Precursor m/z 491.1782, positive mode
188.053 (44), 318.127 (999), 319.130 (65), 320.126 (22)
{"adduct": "[M+H]+", "formula": "C23H30N4O4S2", "groups": "amide, alcohol, thiol, benzene ring, pyrrolidine, thiazole", "smiles": "CC(=O)NC(C(=O)N1CC(O)CC1C(=O)NCc1ccc(-c2scnc2C)cc1)C(C)(C)S", "instrument": "Orbitrap ID-X", "collision_energy": "15% (normalized)"}
